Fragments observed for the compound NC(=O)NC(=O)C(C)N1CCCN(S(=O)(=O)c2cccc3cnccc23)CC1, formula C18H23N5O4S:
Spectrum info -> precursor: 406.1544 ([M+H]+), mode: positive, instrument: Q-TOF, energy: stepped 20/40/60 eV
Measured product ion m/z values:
peaks <- data.frame(mz = c(318.1286, 389.1302, 125.1083, 127.1238, 126.1157, 128.0503, 363.1501, 406.1561, 111.0927, 97.0863, 261.0701, 96.0818, 82.0665),
  RelativeIntensity = c(100, 93, 9, 5, 4, 4, 4, 4, 3, 3, 3, 3, 2))
Collision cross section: 192.9
